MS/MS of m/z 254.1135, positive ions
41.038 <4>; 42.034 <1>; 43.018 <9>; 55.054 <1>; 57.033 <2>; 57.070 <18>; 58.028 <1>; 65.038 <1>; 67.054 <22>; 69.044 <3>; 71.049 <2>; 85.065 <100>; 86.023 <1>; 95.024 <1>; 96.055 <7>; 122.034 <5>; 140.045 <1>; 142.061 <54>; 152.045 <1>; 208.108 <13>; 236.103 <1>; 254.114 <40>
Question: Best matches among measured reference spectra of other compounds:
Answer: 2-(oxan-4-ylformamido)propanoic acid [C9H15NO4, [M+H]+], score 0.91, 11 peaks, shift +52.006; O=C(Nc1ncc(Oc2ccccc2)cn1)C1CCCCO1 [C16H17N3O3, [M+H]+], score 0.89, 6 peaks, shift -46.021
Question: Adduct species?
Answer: [M+H]+
Question: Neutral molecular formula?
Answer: C11H15N3O4
Question: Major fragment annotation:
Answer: 208.108 C10H14N3O2+; 142.061 C5H8N3O2+; 122.034 C5H4N3O+; 96.055 C4H6N3+; 85.065 C5H9O+; 67.054 C5H7+; 57.070 C4H9+; 43.018 C2H3O+
Question: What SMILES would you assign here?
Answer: O=C(O)Cn1cc(NC(=O)C2CCCCO2)cn1
Question: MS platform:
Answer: Orbitrap ID-X
Question: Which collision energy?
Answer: NCE 20/30/60 merged
